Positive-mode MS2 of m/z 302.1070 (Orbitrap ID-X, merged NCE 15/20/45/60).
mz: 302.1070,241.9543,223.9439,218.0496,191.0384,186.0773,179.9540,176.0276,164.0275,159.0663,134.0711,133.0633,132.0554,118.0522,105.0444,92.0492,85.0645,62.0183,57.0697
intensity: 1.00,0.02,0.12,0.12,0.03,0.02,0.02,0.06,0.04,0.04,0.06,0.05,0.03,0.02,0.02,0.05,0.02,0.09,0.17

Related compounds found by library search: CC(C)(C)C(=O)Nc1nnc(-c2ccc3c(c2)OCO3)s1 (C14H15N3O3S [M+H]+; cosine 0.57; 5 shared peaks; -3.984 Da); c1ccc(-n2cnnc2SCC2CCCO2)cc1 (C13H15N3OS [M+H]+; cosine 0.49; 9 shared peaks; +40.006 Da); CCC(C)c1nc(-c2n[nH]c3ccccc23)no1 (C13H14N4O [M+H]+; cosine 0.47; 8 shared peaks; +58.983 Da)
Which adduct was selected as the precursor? [M+H]+
Formulas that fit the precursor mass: C14H15N5OS (0.0 ppm), C14H21ClNO2P (-0.4 ppm), C13H17ClFN3O2 (+1.3 ppm), C9H19NO10 (-3.9 ppm); 18 CHNOPSFCl formulas within 5 ppm
Formula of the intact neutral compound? C14H15N5OS
What's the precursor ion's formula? C14H16N5OS+
Sum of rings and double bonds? 10
Structure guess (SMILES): CC(C)CC(=O)Nc1cccc(-c2nn3cnnc3s2)c1
Can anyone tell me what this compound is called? 3-methyl-N-[3-([1,2,4]triazolo[3,4-b][1,3,4]thiadiazol-6-yl)phenyl]butanamide
